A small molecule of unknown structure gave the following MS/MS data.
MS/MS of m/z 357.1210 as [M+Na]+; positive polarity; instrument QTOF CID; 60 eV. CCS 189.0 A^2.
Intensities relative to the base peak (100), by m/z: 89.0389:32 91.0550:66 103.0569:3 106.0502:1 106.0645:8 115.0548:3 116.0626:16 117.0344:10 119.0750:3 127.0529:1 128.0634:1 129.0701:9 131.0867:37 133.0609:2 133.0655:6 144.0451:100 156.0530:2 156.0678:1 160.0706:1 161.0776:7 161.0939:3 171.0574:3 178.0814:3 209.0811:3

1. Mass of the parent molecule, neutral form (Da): 334.1317
2. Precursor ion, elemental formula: C20H18N2NaO3+
3. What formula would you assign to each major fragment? 144.0451 C9H6NO+; 106.0645 C7H8N+; 91.0550 C7H7+; 89.0389 C7H5+
4. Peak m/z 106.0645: C7H8N+
5. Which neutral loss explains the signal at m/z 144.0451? C11H12NNaO2
6. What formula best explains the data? C20H18N2O3
7. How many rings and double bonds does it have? 13
8. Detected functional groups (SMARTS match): ester; benzene ring; pyridine
9. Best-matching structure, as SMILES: CC(OC(=O)c1nc(-c2ccccc2)oc1C1CC1)c1ccccn1
